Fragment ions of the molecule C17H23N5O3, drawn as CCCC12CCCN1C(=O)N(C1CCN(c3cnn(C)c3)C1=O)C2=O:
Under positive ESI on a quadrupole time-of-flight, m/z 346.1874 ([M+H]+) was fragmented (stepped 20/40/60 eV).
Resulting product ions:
82.0650 , 3
83.0728 , 3
95.0608 , 3
108.0558 , 3
110.0716 , 28
112.1123 , 47
136.0507 , 3
136.0870 , 4
140.1069 , 3
156.1021 , 4
164.0823 , 20
191.0928 , 2
193.1337 , 2
207.0879 , 10
346.1879 , 100
